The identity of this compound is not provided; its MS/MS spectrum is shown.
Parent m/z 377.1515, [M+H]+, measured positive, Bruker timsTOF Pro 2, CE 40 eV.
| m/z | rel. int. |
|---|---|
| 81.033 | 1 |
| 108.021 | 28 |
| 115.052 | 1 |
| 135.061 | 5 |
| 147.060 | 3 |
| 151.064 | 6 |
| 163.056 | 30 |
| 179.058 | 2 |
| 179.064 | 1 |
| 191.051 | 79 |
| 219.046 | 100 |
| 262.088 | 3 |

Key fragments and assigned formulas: 219.046 C12H8FO3+; 191.051 C11H8FO2+; 163.056 C10H8FO+. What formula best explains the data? C19H21FN2O5. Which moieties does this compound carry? amide; benzene ring; morpholine; furan; aryl fluoride. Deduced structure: CN(CC(=O)N1CCOCC1)C(=O)c1ccc(COc2ccc(F)cc2)o1.
